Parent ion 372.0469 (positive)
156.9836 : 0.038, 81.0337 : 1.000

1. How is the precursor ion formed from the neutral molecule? [M+H]+
2. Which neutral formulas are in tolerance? C16H15ClFNO4S (+0.5 ppm), C12H20Cl2N3O2PS (+1.4 ppm), C11H7F2N7O6 (-8.0 ppm); 154 CHNOPSFCl formulas within 10 ppm
3. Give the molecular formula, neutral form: C16H15ClFNO4S
4. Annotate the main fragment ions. 81.0337 C5H5O+
5. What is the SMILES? O=C(c1c(F)cccc1Cl)N(Cc1ccco1)C1CCS(=O)(=O)C1
6. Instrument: Bruker timsTOF Pro 2
7. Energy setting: stepped 20/40/60 eV
8. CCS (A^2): 171.9
